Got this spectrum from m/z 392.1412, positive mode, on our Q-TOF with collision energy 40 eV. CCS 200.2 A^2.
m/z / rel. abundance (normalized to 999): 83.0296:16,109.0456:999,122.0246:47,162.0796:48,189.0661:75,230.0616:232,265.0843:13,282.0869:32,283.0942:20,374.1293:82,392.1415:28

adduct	[M+H]+
formula	C22H18FN3O3
smiles	O=C1CCc2cc(NC(=O)c3cccnc3OCc3ccccc3F)ccc2N1
